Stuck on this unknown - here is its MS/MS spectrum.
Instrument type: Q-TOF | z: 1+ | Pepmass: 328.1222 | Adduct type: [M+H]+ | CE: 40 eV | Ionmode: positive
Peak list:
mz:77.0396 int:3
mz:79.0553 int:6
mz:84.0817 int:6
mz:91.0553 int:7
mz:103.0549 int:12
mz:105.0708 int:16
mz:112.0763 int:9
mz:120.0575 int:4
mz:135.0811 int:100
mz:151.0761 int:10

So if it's [M+H]+, the molecule itself is 328.1222 - 1.0073 = 327.1149 Da.
10 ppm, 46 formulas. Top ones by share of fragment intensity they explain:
C16H17N5OS -1.4 ppm, 100%
C10H16F3N5O4 -1.6 ppm, 100%
C13H15F2N5O3 +1.9 ppm, 100%
C15H21NO5S +2.7 ppm, 100%
While C15H21NO5S and C16H17N5OS explain an equal share of the peaks, the assignment goes to C15H21NO5S (+2.7 ppm, RDBE 6).
Taking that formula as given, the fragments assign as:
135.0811 C9H11O+, loss of C6H11NO4S
120.0575 C8H8O+, loss of C7H14NO4S
112.0763 C6H10NO+, loss of C9H12O4S
105.0708 C8H9+, loss of C7H13NO5S
103.0549 C8H7+, loss of C7H15NO5S
91.0553 C7H7+, loss of C8H15NO5S
84.0817 C5H10N+, loss of C10H12O5S
Note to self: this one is COc1cc(C)c(S(=O)(=O)N(C)C2CC(C(=O)O)C2)c(C)c1, C15H21NO5S.
